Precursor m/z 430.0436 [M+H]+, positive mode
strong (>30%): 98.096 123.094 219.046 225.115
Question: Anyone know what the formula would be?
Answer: C16H20BrN3O4S
Question: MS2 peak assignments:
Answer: 98.096 C6H12N+
Question: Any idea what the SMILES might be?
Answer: COc1ccc(S(=O)(=O)NC2(c3noc(C)n3)CCCCC2)cc1Br
Question: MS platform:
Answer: Bruker timsTOF Pro 2
Question: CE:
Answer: 20/40/60 eV combined
Question: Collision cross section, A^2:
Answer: 205.6
